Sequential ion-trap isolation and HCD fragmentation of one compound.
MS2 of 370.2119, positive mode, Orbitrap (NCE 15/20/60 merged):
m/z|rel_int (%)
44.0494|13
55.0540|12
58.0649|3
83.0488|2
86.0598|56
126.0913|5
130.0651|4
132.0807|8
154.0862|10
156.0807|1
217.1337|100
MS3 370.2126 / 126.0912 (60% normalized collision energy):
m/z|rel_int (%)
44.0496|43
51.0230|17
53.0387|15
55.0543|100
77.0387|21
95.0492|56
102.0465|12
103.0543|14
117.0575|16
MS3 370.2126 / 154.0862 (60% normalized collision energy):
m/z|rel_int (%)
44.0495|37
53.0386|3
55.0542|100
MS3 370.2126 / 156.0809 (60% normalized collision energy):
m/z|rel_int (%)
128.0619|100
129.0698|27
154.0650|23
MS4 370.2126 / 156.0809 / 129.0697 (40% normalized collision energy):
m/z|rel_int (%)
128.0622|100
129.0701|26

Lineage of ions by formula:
C21H28N3O3+, minus C14H16N2O2 gives C7H12NO+
C21H28N3O3+, minus C13H16N2O gives C8H12NO2+
C21H28N3O3+, minus C10H18N2O3 gives C11H10N+, minus CHN gives C10H9+
1. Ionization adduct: [M+H]+
2. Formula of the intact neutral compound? C21H27N3O3
3. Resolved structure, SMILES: CC(NC(=O)C1CCC1)C(=O)N1CCOCC1Cc1c[nH]c2ccccc12
